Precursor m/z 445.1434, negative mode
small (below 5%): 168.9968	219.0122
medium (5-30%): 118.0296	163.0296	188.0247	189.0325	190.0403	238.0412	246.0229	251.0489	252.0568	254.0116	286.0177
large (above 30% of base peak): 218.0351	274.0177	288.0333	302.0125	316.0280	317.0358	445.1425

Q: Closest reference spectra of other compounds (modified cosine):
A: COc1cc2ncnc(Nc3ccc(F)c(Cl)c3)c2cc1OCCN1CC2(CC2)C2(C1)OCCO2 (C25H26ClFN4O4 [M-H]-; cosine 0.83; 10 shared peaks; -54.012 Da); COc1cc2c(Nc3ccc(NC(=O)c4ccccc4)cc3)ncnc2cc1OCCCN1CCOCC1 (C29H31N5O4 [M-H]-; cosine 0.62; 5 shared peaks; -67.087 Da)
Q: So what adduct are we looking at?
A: [M-H]-
Q: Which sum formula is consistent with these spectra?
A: C22H24ClFN4O3
Q: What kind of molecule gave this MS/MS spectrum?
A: Benzodiazines
Q: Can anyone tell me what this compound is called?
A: Gefitinib
Q: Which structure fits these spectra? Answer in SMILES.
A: COc1cc2ncnc(Nc3ccc(F)c(Cl)c3)c2cc1OCCCN1CCOCC1
Q: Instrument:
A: Orbitrap ID-X, MSn scans merged into one pseudo-MS2
Q: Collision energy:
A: merged NCE 20/40/45/60
